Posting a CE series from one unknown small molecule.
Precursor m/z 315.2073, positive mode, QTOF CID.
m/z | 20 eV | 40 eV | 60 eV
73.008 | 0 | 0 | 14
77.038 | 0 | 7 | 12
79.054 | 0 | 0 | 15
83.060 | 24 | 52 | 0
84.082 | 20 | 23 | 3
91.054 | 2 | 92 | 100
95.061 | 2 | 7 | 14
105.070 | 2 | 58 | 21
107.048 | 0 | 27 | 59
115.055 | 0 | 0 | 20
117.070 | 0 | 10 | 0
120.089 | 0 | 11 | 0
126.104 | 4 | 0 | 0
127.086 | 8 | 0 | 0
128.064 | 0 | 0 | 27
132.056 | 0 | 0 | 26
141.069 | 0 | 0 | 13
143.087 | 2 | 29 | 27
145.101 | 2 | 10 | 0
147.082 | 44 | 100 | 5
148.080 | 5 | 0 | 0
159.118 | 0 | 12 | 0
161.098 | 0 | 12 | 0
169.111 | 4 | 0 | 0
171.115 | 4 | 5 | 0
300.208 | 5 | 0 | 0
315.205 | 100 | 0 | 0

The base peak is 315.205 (C19H27N2O2+) when the collision energy is low and 91.054 (C7H7+) when it is high.
1. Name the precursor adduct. [M+H-H2O]+
2. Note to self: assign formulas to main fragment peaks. 161.098 C11H13O+, 159.118 C12H15+, 147.082 C10H11O+, 145.101 C11H13+, 143.087 C11H11+, 141.069 C11H9+, 128.064 C10H8+, 117.070 C9H9+
3. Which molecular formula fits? C19H28N2O3
4. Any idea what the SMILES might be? Cc1ccc(C2(CNC(=O)NCC3(O)CCC3)CCOCC2)cc1
